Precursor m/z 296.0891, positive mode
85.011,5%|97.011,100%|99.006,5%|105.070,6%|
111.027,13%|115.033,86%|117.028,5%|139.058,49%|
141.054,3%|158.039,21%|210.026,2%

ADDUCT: [M+H]+
CANDIDATE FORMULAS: C13H17N3OS2 (+1.8 ppm), C10H13ClF3N5 (+2.3 ppm), C11H22NO2PS2 (-3.8 ppm), C8H17F3NO5P (+7.4 ppm), C8H15FN5O4P (-9.3 ppm); 45 CHNOPSFCl formulas within 10 ppm
FORMULA: C13H17N3OS2
FRAGMENTS: 139.058 C8H11S+, 115.033 C4H7N2S+, 97.011 C5H5S+
GROUPS: amide, thiophene
SMILES: CCc1nnsc1C(=O)NC(c1cccs1)C(C)C
NAME: 4-ethyl-N-[2-methyl-1-(thiophen-2-yl)propyl]-1,2,3-thiadiazole-5-carboxamide
INSTRUMENT: Bruker timsTOF Pro 2
COLLISION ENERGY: 40 eV
CCS: 167.1
